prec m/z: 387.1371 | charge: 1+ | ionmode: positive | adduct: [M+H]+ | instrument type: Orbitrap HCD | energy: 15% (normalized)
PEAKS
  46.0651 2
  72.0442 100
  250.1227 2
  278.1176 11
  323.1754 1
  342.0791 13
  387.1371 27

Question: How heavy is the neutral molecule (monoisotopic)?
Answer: 386.1300
Question: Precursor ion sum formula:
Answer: C20H23N2O4S+
Question: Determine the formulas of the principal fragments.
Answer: 342.0791 C18H16NO4S+, 278.1176 C18H16NO2+, 72.0442 C3H6NO+
Question: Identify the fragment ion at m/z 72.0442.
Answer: C3H6NO+
Question: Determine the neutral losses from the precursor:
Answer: C2H7N (dimethylamine or ethylamine) to 342.0791
Question: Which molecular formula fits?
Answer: C20H22N2O4S
Question: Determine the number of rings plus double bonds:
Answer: 11
Question: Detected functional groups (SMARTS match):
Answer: amide, benzene ring
Question: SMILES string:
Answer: CN(C)C(=O)C1c2ccccc2-c2ccccc2C(C(=O)N(C)C)S1(=O)=O
